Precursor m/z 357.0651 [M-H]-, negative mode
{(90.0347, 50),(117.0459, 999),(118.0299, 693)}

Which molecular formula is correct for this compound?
C18H15ClN2O4
Which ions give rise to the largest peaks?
118.0299 C7H4NO-; 90.0347 C6H4N-
What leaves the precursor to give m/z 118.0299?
C11H10ClNO3
Elucidated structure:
N#Cc1ccc(OCC(=O)NC(CC(=O)O)c2ccccc2Cl)cc1
MS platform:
Bruker timsTOF Pro 2
CE:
60 eV
CCS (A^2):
184.0
